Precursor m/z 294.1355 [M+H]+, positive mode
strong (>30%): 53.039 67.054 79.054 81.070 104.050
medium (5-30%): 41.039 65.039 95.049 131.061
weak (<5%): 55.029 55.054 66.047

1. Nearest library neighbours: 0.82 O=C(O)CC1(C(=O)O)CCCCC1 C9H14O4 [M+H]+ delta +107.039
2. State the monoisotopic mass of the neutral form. 293.1277
3. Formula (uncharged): C16H15N5O
4. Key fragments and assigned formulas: 131.061 C8H7N2+; 81.070 C6H9+; 79.054 C6H7+; 67.054 C5H7+; 66.047 C5H6+; 65.039 C5H5+; 53.039 C4H5+; 41.039 C3H5+
5. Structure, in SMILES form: c1ccc(-c2n[nH]nc2-c2noc(C3CC4(CC4)C3)n2)cc1
6. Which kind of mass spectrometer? Orbitrap ID-X
7. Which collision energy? NCE 60%
